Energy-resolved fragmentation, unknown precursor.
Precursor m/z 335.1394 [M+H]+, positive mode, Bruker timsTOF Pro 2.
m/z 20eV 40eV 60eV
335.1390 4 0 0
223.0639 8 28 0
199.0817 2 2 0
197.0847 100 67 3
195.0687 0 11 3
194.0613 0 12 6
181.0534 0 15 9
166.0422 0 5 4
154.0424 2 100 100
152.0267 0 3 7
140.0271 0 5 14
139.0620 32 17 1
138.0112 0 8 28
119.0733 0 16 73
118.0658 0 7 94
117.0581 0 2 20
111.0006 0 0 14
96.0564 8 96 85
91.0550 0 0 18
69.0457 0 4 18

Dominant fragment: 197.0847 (C10H14ClN2+) at low energy, 154.0424 (C8H9ClN+) at high energy.
Determine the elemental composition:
C15H19ClN6O
Which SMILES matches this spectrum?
Cn1cnc(CNC(=O)N2CCN(c3ccccc3Cl)CC2)n1
